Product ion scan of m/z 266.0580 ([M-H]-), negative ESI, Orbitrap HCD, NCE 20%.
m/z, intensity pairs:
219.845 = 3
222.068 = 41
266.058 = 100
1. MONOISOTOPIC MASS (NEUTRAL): 267.0662
2. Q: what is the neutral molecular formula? C13H14ClNO3
3. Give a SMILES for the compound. O=C(O)C1CCN(C(=O)c2ccc(Cl)cc2)CC1
